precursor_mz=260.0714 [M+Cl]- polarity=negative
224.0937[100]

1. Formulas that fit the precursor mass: C9H20FNS2 (-0.5 ppm), C12H11N5 (+2.5 ppm), C9H12FN5O (-2.6 ppm), C8H16FNO5 (+3.3 ppm)
2. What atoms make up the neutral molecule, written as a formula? C12H11N5
3. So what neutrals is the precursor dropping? ClH (hydrogen chloride) to 224.0937
4. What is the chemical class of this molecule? Purines and purine derivatives
5. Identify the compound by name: 6-Benzylaminopurine
6. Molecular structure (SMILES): c1ccc(CNc2ncnc3nc[nH]c23)cc1
7. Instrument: Orbitrap ID-X
8. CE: 15% (normalized)
